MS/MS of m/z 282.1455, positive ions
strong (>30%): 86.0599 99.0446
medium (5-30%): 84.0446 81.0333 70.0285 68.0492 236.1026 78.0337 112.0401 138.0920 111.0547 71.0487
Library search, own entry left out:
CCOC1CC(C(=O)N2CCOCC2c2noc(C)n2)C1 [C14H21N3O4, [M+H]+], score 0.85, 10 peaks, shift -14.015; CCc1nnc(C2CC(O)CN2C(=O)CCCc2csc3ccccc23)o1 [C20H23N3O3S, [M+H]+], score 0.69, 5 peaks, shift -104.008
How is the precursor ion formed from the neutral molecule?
[M+H]+
So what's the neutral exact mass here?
281.1376
Formulas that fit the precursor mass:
C13H19N3O4 (+2.4 ppm), C14H15N7 (-2.4 ppm), C8H20ClN7O2 (+5.4 ppm), C13H20ClN5 (-8.9 ppm), C12H22F2NO2P (+9.3 ppm); 17 CHNOPSFCl formulas within 10 ppm
Suggest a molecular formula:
C13H19N3O4
What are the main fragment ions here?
236.1026 C11H14N3O3+; 99.0446 C5H7O2+; 86.0599 C4H8NO+; 84.0446 C4H6NO+; 81.0333 C5H5O+; 78.0337 C5H4N+; 70.0285 C3H4NO+; 68.0492 C4H6N+
State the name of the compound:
4-(3-ethoxycyclobutanecarbonyl)-3-(1,2,4-oxadiazol-3-yl)morpholine
Proposed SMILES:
CCOC1CC(C(=O)N2CCOCC2c2ncon2)C1
Which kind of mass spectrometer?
Bruker timsTOF Pro 2
Energy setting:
40 eV
CCS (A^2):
161.0
